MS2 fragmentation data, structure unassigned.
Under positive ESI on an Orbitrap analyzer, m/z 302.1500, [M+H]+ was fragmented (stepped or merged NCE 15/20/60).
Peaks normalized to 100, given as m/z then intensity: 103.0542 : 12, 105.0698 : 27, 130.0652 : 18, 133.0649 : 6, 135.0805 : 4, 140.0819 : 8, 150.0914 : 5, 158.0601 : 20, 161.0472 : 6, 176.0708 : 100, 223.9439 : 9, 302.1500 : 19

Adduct [M+H]+ -> M = 302.1500 - 1.0073 = 301.1427 Da
Candidates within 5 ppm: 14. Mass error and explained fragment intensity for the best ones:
C16H19N3O3 +0.3 ppm, 96%
C9H25ClN5O2P -2.4 ppm, 47%
C11H20ClN7O +3.1 ppm, 75%
C10H20N7O2P +3.7 ppm, 86%
Given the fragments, C16H19N3O3 is the most plausible formula (+0.3 ppm; RDBE 9).
Identify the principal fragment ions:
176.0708 C10H10NO2+, loss of C6H10N2O
161.0472 C9H7NO2+, loss of C7H13N2O
158.0601 C10H8NO+, loss of C6H12N2O2
150.0914 C9H12NO+, loss of C7H8N2O2
140.0819 C6H10N3O+, loss of C10H10O2
133.0649 C9H9O+, loss of C7H11N3O2
130.0652 C9H8N+, loss of C7H12N2O3
105.0698 C8H9+, loss of C8H11N3O3
103.0542 C8H7+, loss of C8H13N3O3
These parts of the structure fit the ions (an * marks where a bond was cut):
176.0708 *C(=O)N1CCc2ccc(O)cc2C1
158.0601 *C(=O)N1CCc2ccc(*)cc2C1
150.0914 *N1CCc2ccc(O)cc2C1
133.0649 *CCc1ccc(O)cc1C*
Formula C16H19N3O3 - structure CCc1onc(C)c1NC(=O)N1CCc2ccc(O)cc2C1.
A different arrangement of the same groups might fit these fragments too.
